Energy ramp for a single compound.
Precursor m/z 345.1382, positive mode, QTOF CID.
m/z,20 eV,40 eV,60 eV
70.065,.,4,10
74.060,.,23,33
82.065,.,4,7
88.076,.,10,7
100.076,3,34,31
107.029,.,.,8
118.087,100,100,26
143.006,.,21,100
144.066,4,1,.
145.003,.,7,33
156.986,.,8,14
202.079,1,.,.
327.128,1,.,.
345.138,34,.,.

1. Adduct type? [M+H]+
2. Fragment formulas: 118.087 C5H12NO2+; 100.076 C5H10NO+; 74.060 C3H8NO+; 70.065 C4H8N+
3. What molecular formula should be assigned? C16H22ClFN2O3
4. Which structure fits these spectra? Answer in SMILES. c1c(F)ccc(C(C)(C)CNC(=O)N2CCOC(CO)C2)c1Cl
